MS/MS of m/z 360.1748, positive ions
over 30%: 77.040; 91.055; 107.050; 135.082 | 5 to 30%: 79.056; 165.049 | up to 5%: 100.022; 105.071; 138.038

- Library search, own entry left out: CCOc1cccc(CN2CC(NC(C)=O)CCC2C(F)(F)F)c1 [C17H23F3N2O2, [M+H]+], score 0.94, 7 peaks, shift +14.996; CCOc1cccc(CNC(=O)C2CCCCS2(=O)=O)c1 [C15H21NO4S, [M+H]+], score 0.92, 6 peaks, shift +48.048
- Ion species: [M+H]+
- Neutral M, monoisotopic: 359.1667
- Determine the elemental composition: C19H25N3O2S
- Resolved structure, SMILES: CCOc1cccc(CN2CCC(NC(C)=O)(c3nc(C)cs3)C2)c1
- Compound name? N-{1-[(3-ethoxyphenyl)methyl]-3-(4-methyl-1,3-thiazol-2-yl)pyrrolidin-3-yl}acetamide
- Which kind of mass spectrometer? Bruker timsTOF Pro 2
- Energy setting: 60 eV
- CCS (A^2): 190.8
